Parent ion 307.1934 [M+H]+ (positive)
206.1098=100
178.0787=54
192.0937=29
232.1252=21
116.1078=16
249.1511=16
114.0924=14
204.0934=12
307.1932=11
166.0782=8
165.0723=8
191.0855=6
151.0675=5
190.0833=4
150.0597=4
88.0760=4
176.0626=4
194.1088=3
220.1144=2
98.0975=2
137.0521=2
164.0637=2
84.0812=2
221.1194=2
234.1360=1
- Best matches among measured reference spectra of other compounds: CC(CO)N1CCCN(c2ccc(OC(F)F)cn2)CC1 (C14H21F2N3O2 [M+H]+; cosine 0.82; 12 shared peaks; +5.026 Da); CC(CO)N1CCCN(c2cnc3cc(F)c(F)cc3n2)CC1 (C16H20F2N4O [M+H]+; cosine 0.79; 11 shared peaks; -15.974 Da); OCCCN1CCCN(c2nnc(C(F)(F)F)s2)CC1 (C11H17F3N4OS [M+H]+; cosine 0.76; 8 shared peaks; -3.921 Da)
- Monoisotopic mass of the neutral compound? 306.1856
- Formula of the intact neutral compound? C16H23FN4O
- Identify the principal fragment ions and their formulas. 232.1252 C13H15FN3+; 206.1098 C11H13FN3+; 192.0937 C10H11FN3+; 178.0787 C9H9FN3+; 116.1078 C6H14NO+
- Tentative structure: CC(CO)N1CCCN(c2nc3c(F)cccc3n2C)CC1
- Best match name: 2-[4-(4-fluoro-1-methyl-1H-1,3-benzodiazol-2-yl)-1,4-diazepan-1-yl]propan-1-ol
- Which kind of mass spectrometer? Bruker timsTOF Pro 2
- CE: 40 eV
- Collision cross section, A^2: 166.7
